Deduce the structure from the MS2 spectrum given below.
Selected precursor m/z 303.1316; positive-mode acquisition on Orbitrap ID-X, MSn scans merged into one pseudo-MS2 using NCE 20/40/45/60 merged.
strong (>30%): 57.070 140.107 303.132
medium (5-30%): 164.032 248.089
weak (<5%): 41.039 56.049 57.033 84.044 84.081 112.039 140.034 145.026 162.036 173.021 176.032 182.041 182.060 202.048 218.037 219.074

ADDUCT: [M+H]+
NEUTRAL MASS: 302.1242
FORMULA: C14H17F3N2O2
SMILES: CC(C)(C)C(=O)N1CC(Oc2ccnc(C(F)(F)F)c2)C1
